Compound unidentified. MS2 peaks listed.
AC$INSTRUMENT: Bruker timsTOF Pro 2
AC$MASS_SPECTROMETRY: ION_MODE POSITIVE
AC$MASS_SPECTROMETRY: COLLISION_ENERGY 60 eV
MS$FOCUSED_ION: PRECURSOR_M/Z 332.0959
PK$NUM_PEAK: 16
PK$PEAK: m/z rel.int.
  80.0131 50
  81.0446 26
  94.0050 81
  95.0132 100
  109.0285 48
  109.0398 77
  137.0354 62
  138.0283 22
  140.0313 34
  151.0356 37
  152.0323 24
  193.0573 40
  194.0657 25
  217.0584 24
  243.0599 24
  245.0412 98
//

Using [M+H]+, the arithmetic 332.0959 - 1.0073 gives 331.0886 Da for M.
Accurate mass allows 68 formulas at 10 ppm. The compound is C15H11F2N5O2 (+1.6 ppm, 12 rings plus double bonds).
Assign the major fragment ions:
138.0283 C5H4N3O2+, loss of C10H8F2N2
137.0354 C6H5N2O2+, loss of C9H7F2N3
109.0398 C5H5N2O+, loss of C10H7F2N3O
81.0446 C4H5N2+, loss of C11H7F2N3O2
80.0131 C4H2NO+, loss of C11H10F2N4O
This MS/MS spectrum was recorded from [nH]1nc(NC(=O)c2ccc(=O)n(C)n2)cc1-c1c(F)cccc1F, which has the formula C15H11F2N5O2.
